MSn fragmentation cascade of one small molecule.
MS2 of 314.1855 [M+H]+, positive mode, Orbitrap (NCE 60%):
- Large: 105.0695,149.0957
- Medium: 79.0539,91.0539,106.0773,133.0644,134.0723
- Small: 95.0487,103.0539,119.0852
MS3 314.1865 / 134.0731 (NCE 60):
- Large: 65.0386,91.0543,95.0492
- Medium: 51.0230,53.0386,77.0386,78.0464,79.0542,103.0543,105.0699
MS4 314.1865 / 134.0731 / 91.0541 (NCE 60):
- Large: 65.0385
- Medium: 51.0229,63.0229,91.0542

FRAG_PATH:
C18H24N3O2+, minus C9H14N3O gives C9H10O+, minus C2H3O gives C7H7+
- Molecular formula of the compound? C18H23N3O2
- Structure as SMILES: COc1c(C)cc(CN(C)C(=O)c2n[nH]c3c2CCC3)cc1C
